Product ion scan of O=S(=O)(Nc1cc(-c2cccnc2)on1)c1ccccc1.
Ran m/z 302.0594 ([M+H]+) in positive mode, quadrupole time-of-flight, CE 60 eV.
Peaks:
    161.0590	3.7
    160.0510	3.0
    144.0561	3.6
    121.0400	100.0
    105.0453	36.7
    104.0500	17.2
    91.0424	3.5
    79.0425	19.5
    78.0345	4.7
Collision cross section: 176.2
